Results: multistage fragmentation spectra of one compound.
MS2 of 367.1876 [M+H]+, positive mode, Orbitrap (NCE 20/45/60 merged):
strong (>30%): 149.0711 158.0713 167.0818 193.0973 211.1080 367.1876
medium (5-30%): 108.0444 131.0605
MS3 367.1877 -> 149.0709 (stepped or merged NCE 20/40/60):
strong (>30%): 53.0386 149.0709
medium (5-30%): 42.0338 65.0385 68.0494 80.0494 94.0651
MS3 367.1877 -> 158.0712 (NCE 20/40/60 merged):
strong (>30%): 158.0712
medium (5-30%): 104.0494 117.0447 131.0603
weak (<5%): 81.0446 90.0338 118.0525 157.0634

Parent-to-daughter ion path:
C19H23N6O2+ -(C11H14N4O)-> C8H9N2O+
C19H23N6O2+ -(C10H15N3O2)-> C9H8N3+
FORMULA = C19H22N6O2
SMILES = C1(C)OC(C)Cc2c(C(=O)NCc3cccnc3-n3ccnc3)nn(C)c21
